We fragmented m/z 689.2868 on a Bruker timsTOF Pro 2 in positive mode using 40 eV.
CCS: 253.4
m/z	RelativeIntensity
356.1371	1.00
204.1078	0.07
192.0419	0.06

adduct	[2M+Na]+
formula	C17H20FN3O3
groups	carboxylic acid, amide, benzene ring, pyrazole, aryl fluoride
smiles	Cc1nn(C)c(C)c1C(C)C(=O)NC(C(=O)O)c1ccccc1F
